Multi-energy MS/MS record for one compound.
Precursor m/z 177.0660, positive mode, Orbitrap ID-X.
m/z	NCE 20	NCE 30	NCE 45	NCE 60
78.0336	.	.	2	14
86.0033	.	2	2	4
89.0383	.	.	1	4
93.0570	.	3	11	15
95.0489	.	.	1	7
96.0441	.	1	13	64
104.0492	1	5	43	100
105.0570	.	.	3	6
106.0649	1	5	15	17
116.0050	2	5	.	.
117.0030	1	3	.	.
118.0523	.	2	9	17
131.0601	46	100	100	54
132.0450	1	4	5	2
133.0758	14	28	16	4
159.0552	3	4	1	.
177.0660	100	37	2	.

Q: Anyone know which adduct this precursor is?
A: [M+H]+
Q: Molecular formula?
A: C9H8N2O2
Q: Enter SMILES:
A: O=C(O)Cc1cnn2ccccc12
